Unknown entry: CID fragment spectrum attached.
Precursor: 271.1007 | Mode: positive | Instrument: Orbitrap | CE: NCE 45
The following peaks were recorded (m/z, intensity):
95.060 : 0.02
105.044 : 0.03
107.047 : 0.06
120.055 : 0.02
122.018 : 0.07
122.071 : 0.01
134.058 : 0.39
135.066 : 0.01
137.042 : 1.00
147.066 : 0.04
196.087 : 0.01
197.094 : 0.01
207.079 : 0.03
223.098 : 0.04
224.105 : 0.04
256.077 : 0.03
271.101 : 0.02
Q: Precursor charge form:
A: [M+H]+
Q: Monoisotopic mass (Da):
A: 270.0939
Q: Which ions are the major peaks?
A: 224.105 C13H12N4+, 223.098 C13H11N4+, 207.079 C13H9N3+, 147.066 C7H7N4+, 137.042 C8H9S+, 134.058 C6H6N4+, 122.018 C7H6S+
Q: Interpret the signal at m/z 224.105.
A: C13H12N4+
Q: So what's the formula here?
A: C14H14N4S
Q: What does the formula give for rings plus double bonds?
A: 10
Q: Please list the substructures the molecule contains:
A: aniline nitrogen; thioether; benzene ring; pyridine; pyrazole
Q: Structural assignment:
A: CSc1ccc(CNc2cnc3[nH]ncc3c2)cc1
